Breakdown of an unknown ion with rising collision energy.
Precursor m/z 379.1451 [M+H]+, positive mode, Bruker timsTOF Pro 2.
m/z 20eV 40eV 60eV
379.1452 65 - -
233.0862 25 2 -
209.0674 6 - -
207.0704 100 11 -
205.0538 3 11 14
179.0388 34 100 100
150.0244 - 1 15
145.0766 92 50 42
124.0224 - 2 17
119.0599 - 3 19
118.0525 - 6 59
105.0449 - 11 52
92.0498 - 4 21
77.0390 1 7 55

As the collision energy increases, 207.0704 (C9H11N4S+) gives way to 179.0388 (C7H7N4S+) as the dominant ion.
- Which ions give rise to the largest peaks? 233.0862 C11H13N4S+, 207.0704 C9H11N4S+, 205.0538 C9H9N4S+, 179.0388 C7H7N4S+, 77.0390 C6H5+
- What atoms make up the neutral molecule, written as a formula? C18H18N8S
- Structure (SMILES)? CCn1c(SC(C)c2nnnn2-c2ccccc2)nnc1-c1ccncc1
